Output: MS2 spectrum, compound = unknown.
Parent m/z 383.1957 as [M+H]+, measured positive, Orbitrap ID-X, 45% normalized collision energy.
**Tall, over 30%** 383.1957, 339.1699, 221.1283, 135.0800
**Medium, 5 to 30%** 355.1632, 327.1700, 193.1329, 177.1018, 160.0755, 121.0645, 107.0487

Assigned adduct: [M+H]+. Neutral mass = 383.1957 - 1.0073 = 382.1884 Da.
Against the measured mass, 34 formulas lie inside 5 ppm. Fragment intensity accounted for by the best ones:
C17H27ClN6O2 +0.1 ppm, 100%
C16H27N6O3P +0.5 ppm, 100%
C15H23FN8O3 +1.9 ppm, 100%
C22H26N2O4 -2.2 ppm, 100%
Equal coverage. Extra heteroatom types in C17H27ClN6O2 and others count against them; C22H26N2O4 stands (-2.2 ppm, RDBE 11).
Which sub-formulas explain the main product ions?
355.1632 C20H23N2O4+, loss of ethylene (C2H4)
339.1699 C20H23N2O3+, loss of C2H4O
327.1700 C19H23N2O3+, loss of C3H4O
221.1283 C12H17N2O2+, loss of C10H10O2
177.1018 C10H13N2O+, loss of C12H14O3
135.0800 C9H11O+, loss of C13H16N2O3
107.0487 C7H7O+, loss of C15H20N2O3; hydroxybenzyl
Parts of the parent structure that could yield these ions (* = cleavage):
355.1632 *Oc1ccc(CC(=O)Nc2ccc(N3CCCCC3=O)c(OC)c2)cc1
339.1699 *c1ccc(CC(=O)Nc2ccc(N3CCCCC3=O)c(OC)c2)cc1
327.1700 *CCN(*)c1ccc(NC(=O)Cc2ccc(OCC)cc2)cc1OC
221.1283 *Nc1ccc(N2CCCCC2=O)c(OC)c1
Best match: CCOc1ccc(CC(=O)Nc2ccc(N3CCCCC3=O)c(OC)c2)cc1 [C22H26N2O4]
